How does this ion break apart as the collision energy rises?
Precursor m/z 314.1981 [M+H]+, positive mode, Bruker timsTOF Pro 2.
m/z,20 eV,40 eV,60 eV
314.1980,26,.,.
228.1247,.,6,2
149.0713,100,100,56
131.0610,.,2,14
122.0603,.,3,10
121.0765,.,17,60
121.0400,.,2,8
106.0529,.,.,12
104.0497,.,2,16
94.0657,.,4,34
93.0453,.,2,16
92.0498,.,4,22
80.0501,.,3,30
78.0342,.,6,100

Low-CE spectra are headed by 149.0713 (C8H9N2O+); high-CE spectra are headed by 78.0342 (C5H4N+).
1. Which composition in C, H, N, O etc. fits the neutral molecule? C17H23N5O
2. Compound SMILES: Cc1c(NC(=O)c2cccnc2N(C)C)cnn1C1CCCC1
